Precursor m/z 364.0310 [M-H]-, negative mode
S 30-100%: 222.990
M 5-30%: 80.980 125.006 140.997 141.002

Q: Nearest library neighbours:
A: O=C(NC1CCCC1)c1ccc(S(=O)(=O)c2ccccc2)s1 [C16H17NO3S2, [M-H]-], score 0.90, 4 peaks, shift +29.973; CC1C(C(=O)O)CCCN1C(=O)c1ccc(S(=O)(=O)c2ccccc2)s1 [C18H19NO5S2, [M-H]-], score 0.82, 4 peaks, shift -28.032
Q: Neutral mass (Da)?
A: 365.0392
Q: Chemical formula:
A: C16H15NO5S2
Q: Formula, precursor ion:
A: C16H14NO5S2-
Q: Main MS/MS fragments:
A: 222.990 C10H7O2S2-; 141.002 C6H5O2S-; 125.006 C6H5OS-; 80.980 C4HS-
Q: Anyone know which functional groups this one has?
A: carboxylic acid, amide, sulfone, benzene ring, pyrrolidine, thiophene
Q: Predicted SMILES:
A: O=C(O)C1CCN(C(=O)c2ccc(S(=O)(=O)c3ccccc3)s2)C1
Q: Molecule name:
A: 1-[5-(benzenesulfonyl)thiophene-2-carbonyl]pyrrolidine-3-carboxylic acid
Q: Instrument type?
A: Bruker timsTOF Pro 2
Q: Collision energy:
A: 40 eV
Q: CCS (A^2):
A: 191.7
